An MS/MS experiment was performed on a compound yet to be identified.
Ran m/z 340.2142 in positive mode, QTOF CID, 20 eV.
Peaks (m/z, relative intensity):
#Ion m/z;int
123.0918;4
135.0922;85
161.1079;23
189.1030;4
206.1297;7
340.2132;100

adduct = [M+H]+
formula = C19H25N5O
smiles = O=C(NCc1cnc2n1CCCC2)C1CCCN1Cc1ccccn1
